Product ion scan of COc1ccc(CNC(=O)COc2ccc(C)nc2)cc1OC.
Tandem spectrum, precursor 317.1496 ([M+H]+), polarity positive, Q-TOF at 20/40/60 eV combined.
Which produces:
82.0653 4 C5H8N+
91.0546 3 C7H7+
107.0498 8 C7H7O+
110.0608 100 C6H8NO+
122.0607 3 C7H8NO+
135.0449 4 C8H7O2+
136.0519 3 C8H8O2+
150.0558 4 C8H8NO2+
151.0762 43 C9H11O2+
317.1503 76 C17H21N2O4+
Collision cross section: 164.5
